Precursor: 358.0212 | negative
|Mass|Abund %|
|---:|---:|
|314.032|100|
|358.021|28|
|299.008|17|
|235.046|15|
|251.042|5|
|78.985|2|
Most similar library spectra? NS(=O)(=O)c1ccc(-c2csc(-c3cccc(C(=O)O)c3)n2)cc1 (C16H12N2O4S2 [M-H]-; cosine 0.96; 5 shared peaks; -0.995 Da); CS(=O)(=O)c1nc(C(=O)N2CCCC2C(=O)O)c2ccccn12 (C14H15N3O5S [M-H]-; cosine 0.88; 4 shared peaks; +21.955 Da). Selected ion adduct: [M-H]-. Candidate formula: C17H13NO4S2. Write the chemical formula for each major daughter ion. 314.032 C16H12NO2S2-; 299.008 C15H9NO2S2-. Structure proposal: CS(=O)(=O)c1ccc(-c2csc(-c3cccc(C(=O)O)c3)n2)cc1. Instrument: Bruker timsTOF Pro 2. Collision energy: 20/40/60 eV combined. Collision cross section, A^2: 207.1.
